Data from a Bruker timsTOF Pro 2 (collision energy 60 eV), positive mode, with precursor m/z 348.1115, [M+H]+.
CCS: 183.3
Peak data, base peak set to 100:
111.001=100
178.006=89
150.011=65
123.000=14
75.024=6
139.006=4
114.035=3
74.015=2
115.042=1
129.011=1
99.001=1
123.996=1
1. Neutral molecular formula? C17H18ClN3O3
2. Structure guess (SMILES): Cc1onc(-c2cccc(Cl)c2)c1C(=O)NCC1CCCC(=O)N1
